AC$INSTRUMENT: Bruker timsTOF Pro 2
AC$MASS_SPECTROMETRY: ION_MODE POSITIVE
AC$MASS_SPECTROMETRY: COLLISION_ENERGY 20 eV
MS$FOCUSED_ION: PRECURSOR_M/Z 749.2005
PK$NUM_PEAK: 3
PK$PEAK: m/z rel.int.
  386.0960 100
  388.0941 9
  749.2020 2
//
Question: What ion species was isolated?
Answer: [2M+Na]+
Question: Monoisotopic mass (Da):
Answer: 363.1053
Question: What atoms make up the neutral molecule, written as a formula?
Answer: C17H18FN3O3S
